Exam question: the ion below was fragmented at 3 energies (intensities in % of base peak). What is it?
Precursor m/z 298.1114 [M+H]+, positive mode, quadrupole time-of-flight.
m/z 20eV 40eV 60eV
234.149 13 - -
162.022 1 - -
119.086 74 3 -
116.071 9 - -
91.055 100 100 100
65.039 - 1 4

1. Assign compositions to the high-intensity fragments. 119.086 C9H11+; 91.055 C7H7+
2. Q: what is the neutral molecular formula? C14H19NO4S
3. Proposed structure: CC(CS(=O)(=O)N1CC(C)(C(=O)O)C1)c1ccccc1
4. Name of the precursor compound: 3-methyl-1-(2-phenylpropanesulfonyl)azetidine-3-carboxylic acid
